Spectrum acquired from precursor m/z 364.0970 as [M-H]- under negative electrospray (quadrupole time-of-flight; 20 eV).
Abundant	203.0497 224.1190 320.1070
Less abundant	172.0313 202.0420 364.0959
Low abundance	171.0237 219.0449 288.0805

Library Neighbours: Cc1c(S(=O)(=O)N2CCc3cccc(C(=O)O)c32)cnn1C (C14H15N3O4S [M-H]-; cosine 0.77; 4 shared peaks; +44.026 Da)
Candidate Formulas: C16H19N3O5S (-0.7 ppm), C11H20ClN7O3S (+1.6 ppm), C15H17FN5O3P (-2.8 ppm); 109 CHNOPSFCl formulas within 10 ppm
Formula: C16H19N3O5S
Rdbe: 9
Smiles: c1(C(=O)O)cccc2c1N(S(=O)(=O)c1c(C)nn(COC)c1C)CC2
